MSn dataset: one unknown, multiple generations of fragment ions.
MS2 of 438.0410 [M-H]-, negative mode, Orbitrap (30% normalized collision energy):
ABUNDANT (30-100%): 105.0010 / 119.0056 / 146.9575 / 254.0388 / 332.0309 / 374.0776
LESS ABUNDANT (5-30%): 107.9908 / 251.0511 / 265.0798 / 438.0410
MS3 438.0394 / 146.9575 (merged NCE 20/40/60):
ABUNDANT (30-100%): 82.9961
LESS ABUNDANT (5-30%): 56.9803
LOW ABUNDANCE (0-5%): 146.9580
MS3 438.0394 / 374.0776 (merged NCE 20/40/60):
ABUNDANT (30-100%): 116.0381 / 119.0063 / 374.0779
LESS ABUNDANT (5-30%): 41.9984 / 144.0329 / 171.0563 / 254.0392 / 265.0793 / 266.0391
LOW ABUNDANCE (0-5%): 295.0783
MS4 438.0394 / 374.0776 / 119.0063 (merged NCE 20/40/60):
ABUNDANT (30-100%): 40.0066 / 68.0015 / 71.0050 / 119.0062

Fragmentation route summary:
C18H14F2N3O4S2-, minus C14H11F2N3O2 gives C4H3O2S2-
C18H14F2N3O4S2-, minus O2S gives C18H14F2N3O2S-, minus C15H13NOS gives C3HF2N2O-
Formula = C18H15F2N3O4S2
Smiles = CC1CC(NC(=O)c2ccc(-c3noc(C(F)F)n3)cc2)c2ccsc2S1(=O)=O
